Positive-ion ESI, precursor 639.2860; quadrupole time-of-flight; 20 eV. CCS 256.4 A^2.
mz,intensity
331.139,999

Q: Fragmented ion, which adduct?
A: [2M+Na]+
Q: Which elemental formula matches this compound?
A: C14H20N4O4
